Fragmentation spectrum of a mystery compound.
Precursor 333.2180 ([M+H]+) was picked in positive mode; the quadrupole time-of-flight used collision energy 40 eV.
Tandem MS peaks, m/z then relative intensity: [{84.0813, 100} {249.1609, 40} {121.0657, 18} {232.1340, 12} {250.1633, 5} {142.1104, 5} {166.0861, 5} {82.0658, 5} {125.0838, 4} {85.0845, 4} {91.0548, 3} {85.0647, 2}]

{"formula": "C19H28N2O3", "smiles": "c1cc(OCC(=O)NC2CCN(C(=O)CC(C)C)CC2)ccc1C", "name": "N-[1-(3-methylbutanoyl)piperidin-4-yl]-2-(4-methylphenoxy)acetamide"}
